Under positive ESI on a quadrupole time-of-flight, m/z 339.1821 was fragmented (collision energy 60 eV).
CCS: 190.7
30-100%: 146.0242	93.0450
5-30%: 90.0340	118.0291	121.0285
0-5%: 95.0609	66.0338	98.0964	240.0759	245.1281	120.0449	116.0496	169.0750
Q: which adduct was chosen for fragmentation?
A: [M+H]+
Q: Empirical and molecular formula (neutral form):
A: C19H22N4O2
Q: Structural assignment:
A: Cc1nccc(C(=O)Nc2ccc(C(=O)N3CCCCCC3)cc2)n1
